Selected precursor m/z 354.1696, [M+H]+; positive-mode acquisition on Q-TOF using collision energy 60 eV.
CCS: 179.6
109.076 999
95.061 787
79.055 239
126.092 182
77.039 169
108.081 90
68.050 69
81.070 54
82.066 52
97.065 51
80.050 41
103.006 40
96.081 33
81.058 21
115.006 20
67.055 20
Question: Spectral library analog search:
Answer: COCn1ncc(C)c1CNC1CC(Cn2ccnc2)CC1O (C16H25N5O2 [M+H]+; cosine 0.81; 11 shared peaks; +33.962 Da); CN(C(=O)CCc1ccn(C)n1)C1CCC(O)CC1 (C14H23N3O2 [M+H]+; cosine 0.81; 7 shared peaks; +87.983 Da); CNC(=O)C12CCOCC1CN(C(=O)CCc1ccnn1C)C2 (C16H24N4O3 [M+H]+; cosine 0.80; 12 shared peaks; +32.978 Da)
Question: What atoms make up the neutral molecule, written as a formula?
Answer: C16H24ClN5O2
Question: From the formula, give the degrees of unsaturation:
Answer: 7
Question: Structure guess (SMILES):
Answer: COCn1ncc(C)c1CNC1CC(Cn2cc(Cl)cn2)CC1O
